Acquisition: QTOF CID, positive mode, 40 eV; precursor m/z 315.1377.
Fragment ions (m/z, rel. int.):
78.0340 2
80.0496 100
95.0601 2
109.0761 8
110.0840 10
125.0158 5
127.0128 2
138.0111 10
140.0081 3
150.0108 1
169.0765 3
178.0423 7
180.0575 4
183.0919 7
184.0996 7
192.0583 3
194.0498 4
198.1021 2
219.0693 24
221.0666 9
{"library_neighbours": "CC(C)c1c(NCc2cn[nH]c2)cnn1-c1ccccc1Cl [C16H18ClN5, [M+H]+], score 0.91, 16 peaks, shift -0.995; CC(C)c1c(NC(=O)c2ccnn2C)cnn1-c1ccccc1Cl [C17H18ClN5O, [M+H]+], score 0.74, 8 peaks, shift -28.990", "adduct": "[M+H]+", "candidate_formulas": "C17H19ClN4 (+1.9 ppm), C19H19FO3 (-4.5 ppm), C11H20F2N2O6 (+4.7 ppm), C10H22N2O9 (-6.7 ppm), C14H19FN2O5 (+8.4 ppm); 48 CHNOPSFCl formulas within 10 ppm", "formula": "C17H19ClN4", "fragments": "219.0693 C12H12ClN2+; 183.0919 C12H11N2+; 110.0840 C6H10N2+; 109.0761 C6H9N2+; 80.0496 C5H6N+", "groups": "benzene ring; pyrazole; aryl chloride", "smiles": "CC(C)c1c(NCc2cc[nH]c2)cnn1-c1ccccc1Cl"}
